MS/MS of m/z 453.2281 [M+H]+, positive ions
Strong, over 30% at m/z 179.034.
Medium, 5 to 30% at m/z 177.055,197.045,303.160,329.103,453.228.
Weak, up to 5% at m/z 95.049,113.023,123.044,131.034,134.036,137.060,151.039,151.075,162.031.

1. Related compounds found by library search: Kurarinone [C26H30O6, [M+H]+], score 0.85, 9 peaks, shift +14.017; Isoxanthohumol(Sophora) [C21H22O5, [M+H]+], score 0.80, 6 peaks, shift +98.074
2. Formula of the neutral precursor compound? C27H32O6
3. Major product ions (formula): 329.103 C18H17O6+, 303.160 C18H23O4+, 179.034 C9H7O4+, 177.055 C10H9O3+, 137.060 C8H9O2+
4. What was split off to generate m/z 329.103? C9H16
5. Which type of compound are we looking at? Phenylpropanoids and polyketides > Flavonoids > Flavans
6. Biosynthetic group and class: Shikimates and Phenylpropanoids; Flavonoids; Flavanones
7. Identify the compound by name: (2S)-2'-methoxykurarinone
8. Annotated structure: C=C(C)C(CC=C(C)C)Cc1c(O)cc(OC)c2c1OC(c1ccc(O)cc1OC)CC2=O
9. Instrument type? Orbitrap ID-X
10. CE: merged NCE 15/20/30/60
